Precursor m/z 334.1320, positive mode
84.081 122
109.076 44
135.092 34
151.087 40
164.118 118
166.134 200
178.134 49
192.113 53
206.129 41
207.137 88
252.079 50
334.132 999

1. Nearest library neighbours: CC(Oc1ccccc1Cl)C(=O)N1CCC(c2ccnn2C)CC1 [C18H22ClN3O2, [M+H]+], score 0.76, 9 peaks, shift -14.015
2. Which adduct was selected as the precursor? [M+H]+
3. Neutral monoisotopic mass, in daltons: 333.1244
4. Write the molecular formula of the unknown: C17H20ClN3O2
5. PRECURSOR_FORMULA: C17H21ClN3O2+
6. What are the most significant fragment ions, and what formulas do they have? 166.134 C9H16N3+; 164.118 C9H14N3+; 84.081 C5H10N+
7. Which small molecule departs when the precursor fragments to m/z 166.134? C8H5ClO2
8. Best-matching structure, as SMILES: C1(c2cnn(C)c2)CCN(C(=O)COc2ccccc2Cl)CC1
9. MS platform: Orbitrap ID-X
10. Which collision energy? 20% (normalized)
